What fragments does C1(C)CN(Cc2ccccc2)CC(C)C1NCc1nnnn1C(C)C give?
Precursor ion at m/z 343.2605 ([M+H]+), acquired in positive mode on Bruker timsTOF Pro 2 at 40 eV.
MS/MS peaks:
mz,intensity,formula
83.085,44,C6H11+
91.054,999,C7H7+
110.097,27,C7H12N+
112.113,51,C7H14N+
120.081,38,C8H10N+
131.086,35,C10H11+
160.113,348,C11H14N+
202.159,166,C14H20N+
231.186,45,C15H23N2+
Collision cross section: 184.3
